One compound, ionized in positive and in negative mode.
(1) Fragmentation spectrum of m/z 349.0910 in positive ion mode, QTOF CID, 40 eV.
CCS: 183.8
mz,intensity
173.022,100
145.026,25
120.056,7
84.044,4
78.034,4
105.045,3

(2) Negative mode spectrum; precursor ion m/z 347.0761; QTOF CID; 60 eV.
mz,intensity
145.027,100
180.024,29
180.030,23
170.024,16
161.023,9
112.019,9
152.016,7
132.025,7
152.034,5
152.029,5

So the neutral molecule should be 348.0837 from 349.0910 as [M+H]+; 348.0834 from 347.0761 as [M-H]-.
What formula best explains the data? C16H11F3N4O2. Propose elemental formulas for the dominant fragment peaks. from the [M+H]+ precursor, 173.022 C8H4F3O+; 145.026 C7H4F3+; 120.056 C6H6N3+; 78.034 C5H4N+. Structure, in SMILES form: O=C(NCc1nc(-c2ccccn2)no1)c1cccc(C(F)(F)F)c1.
